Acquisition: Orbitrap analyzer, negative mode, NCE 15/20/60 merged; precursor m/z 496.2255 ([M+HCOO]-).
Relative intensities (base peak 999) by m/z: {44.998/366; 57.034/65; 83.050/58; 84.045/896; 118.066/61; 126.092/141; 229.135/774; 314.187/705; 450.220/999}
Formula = C26H30FN3O3
Groups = amide, lactam, benzene ring, piperidine, aryl fluoride
Smiles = c1cc(CC(=O)N2CCCC(C(=O)NC(CN3CCCC3=O)c3ccccc3)C2)ccc1F
